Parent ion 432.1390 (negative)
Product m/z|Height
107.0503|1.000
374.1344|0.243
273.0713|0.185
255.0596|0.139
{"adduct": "[M-H]-", "formula": "C24H23N3O3S", "precursor_ion": "C24H22N3O3S-", "fragments": "374.1344 C22H20N3OS-; 255.0596 C14H11N2OS-; 107.0503 C7H7O-", "smiles": "CCN1C(=O)c2cccnc2Sc2cc(CNC(=O)COc3cccc(C)c3)ccc21", "name": "N-[(6-ETHYL-5-OXO-5,6-DIHYDROPYRIDO[2,3-B][1,5]BENZOTHIAZEPIN-9-YL)METHYL]-2-(3-METHYLPHENOXY)ACETAMIDE", "instrument": "Orbitrap ID-X", "collision_energy": "NCE 30%"}
